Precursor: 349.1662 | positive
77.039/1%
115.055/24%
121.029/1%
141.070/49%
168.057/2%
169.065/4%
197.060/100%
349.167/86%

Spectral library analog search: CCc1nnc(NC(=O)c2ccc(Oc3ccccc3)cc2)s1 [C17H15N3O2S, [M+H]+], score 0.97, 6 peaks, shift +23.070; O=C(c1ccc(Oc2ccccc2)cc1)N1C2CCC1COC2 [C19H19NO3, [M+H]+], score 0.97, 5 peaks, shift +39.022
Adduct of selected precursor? [M+H]+
Identify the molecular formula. C20H20N4O2
What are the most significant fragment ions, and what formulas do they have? 197.060 C13H9O2+; 169.065 C12H9O+; 141.070 C11H9+
Index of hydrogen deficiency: 13
Which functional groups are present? amide, benzene ring
Structure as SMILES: CCc1nnc2n1CCN(C(=O)c1ccc(Oc3ccccc3)cc1)C2
Instrument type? Bruker timsTOF Pro 2
Collision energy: stepped 20/40/60 eV
Collision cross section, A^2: 193.7
